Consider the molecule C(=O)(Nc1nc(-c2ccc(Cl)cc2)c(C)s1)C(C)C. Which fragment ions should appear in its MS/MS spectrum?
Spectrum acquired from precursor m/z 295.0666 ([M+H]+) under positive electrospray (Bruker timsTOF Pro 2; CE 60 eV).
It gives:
<mz_array>147.0268 148.0346 149.0160 115.0546 167.9797 189.0490 157.0768 190.0562 130.0658 103.0542 225.0259 162.0379 139.0315 163.0455 131.0721 180.9884 125.0159 173.0300 210.0027 146.0192</mz_array>
<intensity_array>1.00 0.78 0.33 0.21 0.19 0.18 0.16 0.16 0.16 0.15 0.14 0.14 0.12 0.10 0.09 0.09 0.05 0.05 0.03 0.03</intensity_array>
<assignment>"" "" "" "" "" "C10H9N2S+" "" "C10H10N2S+" "" "" "C10H10ClN2S+" "" "" "" "" "" "C7H6Cl+" "C10H7NS+" "" ""</assignment>
CCS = 171.8
